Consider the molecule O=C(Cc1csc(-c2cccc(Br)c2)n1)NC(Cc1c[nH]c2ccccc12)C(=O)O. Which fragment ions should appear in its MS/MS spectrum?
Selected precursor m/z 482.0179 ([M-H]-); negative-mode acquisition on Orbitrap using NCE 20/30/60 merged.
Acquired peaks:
72.0083 (38) C2H2NO2-
74.0240 (168) C2H4NO2-
78.9181 (63) Br-
116.0496 (322) C8H6N-
142.0651 (95)
159.0915 (47) C10H11N2-
203.0814 (999) C11H11N2O2-
482.0168 (37) C22H17BrN3O3S-
